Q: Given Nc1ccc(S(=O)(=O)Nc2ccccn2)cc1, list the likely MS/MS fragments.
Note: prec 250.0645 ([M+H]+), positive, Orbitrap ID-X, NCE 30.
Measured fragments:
(92.0494) 45 (C6H6N+) | (93.0572) 3 (C6H7N+) | (94.0525) 5 (C5H6N2+) | (95.0603) 38 (C5H7N2+) | (108.0443) 55 | (110.0600) 3 | (156.0112) 100 (C6H6NO2S+) | (157.0066) 9 (C5H5N2O2S+) | (184.0870) 50 | (250.0643) 11 (C11H12N3O2S+)
